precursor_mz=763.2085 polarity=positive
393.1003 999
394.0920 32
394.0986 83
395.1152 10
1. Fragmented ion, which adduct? [2M+Na]+
2. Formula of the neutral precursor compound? C18H18N4O3S
3. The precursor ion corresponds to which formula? C36H36N8NaO6S2+
4. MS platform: Bruker timsTOF Pro 2
5. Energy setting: 20 eV
6. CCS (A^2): 285.8
